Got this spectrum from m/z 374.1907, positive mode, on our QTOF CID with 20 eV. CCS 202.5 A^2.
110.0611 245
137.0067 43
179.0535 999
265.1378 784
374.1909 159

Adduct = [M+H]+
Formula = C20H27N3O2S
Fragments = 265.1378 C14H21N2OS+; 179.0535 C10H11OS+; 137.0067 C7H5OS+; 110.0611 C6H8NO+
Smiles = c1(C)noc(C)c1CN1CCN(C(=O)c2ccc(SC(C)C)cc2)CC1
